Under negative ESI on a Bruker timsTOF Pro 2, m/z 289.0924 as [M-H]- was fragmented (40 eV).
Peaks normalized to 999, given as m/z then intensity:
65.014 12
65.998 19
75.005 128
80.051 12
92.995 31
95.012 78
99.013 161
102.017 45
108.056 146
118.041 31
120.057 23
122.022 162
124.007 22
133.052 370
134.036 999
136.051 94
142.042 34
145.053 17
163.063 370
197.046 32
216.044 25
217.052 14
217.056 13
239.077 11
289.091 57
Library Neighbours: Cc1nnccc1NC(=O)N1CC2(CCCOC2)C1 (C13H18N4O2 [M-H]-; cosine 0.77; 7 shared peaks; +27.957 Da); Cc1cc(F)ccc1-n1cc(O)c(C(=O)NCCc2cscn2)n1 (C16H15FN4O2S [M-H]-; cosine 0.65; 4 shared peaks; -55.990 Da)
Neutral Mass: 290.0991
Formula: C11H13F3N4O2
Fragments: 163.063 C7H7N4O-, 134.036 C6H4N3O-, 133.052 C6H5N4-, 122.022 C4H3F3N-, 108.056 C5H6N3-
Rdbe: 6
Smiles: COC1(C(F)(F)F)CN(C(=O)Nc2ccnnc2C)C1
